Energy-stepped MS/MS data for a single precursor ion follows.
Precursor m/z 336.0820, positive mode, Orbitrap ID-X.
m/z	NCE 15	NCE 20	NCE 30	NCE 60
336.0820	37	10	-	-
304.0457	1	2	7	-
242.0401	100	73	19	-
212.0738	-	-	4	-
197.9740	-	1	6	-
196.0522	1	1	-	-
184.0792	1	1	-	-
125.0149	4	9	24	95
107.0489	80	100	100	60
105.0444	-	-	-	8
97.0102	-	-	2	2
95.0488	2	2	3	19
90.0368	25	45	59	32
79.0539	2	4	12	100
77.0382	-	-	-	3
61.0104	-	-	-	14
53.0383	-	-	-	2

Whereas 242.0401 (C11H13ClNOS+) is the most intense fragment under gentle conditions, 79.0539 (C6H7+) prevails under harsh ones.
Which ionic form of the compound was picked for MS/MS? [M+H]+
Label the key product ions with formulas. 242.0401 C11H13ClNOS+; 125.0149 C7H6Cl+; 107.0489 C7H7O+; 95.0488 C6H7O+; 90.0368 C3H8NS+; 79.0539 C6H7+; 61.0104 C2H5S+
Identify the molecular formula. C17H18ClNO2S
Any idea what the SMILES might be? c1ccc(Cl)c(CC(=O)N2CCSC(c3ccco3)CC2)c1
